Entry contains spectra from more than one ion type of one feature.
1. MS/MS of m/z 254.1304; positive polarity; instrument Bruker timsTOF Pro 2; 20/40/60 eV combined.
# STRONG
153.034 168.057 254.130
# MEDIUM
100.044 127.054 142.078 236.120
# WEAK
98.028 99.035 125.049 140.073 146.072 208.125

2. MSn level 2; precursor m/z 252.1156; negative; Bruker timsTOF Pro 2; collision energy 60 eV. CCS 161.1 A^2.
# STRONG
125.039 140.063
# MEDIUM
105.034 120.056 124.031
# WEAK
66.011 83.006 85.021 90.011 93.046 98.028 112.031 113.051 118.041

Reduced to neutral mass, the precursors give 253.1231 from 254.1304 as [M+H]+; 253.1229 from 252.1156 as [M-H]-.
Question: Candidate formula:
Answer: C12H16FN3O2
Question: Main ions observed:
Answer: from the [M+H]+ precursor, 236.120 C12H15FN3O+; 168.057 C7H7FN3O+; 142.078 C6H9FN3+
Question: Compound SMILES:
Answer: c1(F)c(CC)ncnc1NC1CCCC1C(=O)O
